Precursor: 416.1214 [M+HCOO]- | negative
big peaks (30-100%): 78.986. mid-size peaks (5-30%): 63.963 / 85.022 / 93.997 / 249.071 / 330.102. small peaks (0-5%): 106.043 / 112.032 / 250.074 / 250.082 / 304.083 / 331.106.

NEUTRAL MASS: 371.1228
FORMULA: C15H19F2N5O2S
FRAGMENTS: 112.032 C4H3FN3-; 93.997 CH4NO2S-; 78.986 CH3O2S-; 63.963 O2S-
RDBE: 8
SMILES: CS(=O)(=O)N1CCc2c(cccc2NCc2ncnn2CC(F)F)C1
INSTRUMENT: Bruker timsTOF Pro 2
COLLISION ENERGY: 40 eV
CCS: 188.7
